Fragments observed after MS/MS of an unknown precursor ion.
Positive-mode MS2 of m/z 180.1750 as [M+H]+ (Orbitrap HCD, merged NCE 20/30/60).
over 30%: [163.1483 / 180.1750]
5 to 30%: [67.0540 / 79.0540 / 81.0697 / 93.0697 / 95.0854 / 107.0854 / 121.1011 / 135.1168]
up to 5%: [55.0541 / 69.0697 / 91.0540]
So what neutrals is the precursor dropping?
H3N (ammonia) to 163.1483
Anyone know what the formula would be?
C12H21N
What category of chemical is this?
Organic nitrogen compounds > Organonitrogen compounds > Amines
So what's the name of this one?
rimantadine
Annotation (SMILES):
CC(N)C12CC3CC(CC(C3)C1)C2
